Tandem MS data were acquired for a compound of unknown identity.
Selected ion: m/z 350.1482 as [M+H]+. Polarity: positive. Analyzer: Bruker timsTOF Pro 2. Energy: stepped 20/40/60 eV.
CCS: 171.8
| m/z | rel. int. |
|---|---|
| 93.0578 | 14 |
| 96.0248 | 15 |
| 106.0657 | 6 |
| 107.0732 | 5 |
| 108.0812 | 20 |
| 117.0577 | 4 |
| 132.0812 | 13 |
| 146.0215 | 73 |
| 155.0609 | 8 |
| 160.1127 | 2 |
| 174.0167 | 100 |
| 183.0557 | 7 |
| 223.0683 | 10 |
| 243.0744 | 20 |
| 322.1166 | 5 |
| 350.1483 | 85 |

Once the [M+H]+ adduct is accounted for, M = 350.1482 - 1.0073 = 349.1409 Da.
10 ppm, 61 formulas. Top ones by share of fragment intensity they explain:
C15H19F4N3O2 -1.2 ppm, 90%
C13H24N3O6P +1.9 ppm, 87%
C18H18F3N3O +2.1 ppm, 100%
C16H23F3NO2P -2.7 ppm, 87%
C17H23ClF3NO -3.2 ppm, 84%
Given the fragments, C18H18F3N3O is the most plausible formula (+2.1 ppm; RDBE 10).
Peak-by-peak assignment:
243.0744 C11H10F3N2O+, loss of C7H9N
174.0167 C7H3F3NO+, loss of C11H16N2
146.0215 C6H3F3N+, loss of C12H16N2O
108.0812 C7H10N+, loss of C11H9F3N2O
93.0578 C6H7N+, loss of C12H12F3N2O
Fragment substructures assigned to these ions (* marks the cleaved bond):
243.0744 *C1CCN(C(=O)c2cccnc2C(F)(F)F)C1
174.0167 *C(=O)c1cccnc1C(F)(F)F
146.0215 *c1cccnc1C(F)(F)F
108.0812 *N(C)c1ccccc1
In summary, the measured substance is CN(c1ccccc1)C1CCN(C(=O)c2cccnc2C(F)(F)F)C1, of composition C18H18F3N3O.
